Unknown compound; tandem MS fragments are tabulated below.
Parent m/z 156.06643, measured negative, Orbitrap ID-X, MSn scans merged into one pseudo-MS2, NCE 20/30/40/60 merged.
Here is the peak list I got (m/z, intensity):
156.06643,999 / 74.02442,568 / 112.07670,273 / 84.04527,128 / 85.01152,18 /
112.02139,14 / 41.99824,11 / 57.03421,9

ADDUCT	[M-H]-
NEUTRAL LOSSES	CO2 (carbon dioxide) to 112.07670
FORMULA	C7H11NO3
GROUPS	carboxylic acid, amide
SMILES	O=C(O)CNC(=O)C1CCC1
